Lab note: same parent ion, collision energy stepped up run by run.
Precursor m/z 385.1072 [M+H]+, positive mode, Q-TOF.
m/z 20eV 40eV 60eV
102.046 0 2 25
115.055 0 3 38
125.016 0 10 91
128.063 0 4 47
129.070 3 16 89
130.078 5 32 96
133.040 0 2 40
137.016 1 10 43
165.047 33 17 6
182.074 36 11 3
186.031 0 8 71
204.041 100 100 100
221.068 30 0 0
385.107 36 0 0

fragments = 221.068 C9H9N4O3+, 204.041 C9H6N3O3+, 186.031 C9H4N3O2+, 182.074 C10H13ClN+, 165.047 C10H10Cl+, 137.016 C8H6Cl+, 130.078 C10H10+, 129.070 C10H9+
formula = C19H17ClN4O3
smiles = Cc1cc(C(=O)NCC2(c3cccc(Cl)c3)CC2)nc2nc(O)[nH]c(=O)c12
